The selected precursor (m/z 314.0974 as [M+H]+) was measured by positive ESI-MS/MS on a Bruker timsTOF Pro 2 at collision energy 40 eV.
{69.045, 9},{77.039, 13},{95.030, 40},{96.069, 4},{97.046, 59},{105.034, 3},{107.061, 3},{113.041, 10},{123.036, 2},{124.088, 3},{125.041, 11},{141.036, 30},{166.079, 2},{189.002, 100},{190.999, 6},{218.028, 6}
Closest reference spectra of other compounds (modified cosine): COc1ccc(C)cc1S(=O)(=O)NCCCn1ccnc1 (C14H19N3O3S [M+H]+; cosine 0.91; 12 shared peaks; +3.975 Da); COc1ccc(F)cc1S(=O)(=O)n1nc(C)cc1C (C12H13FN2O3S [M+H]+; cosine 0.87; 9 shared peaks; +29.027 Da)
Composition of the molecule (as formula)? C13H16FN3O3S
Note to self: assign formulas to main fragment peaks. 189.002 C7H6FO3S+, 97.046 C6H6F+, 95.030 C6H4F+
Notes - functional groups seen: methoxy, sulfonamide, benzene ring, imidazole, aryl fluoride
Which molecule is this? 5-fluoro-N-[3-(1H-imidazol-1-yl)propyl]-2-methoxybenzene-1-sulfonamide
Suggested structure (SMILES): c1cn(CCCNS(=O)(=O)c2cc(F)ccc2OC)cn1
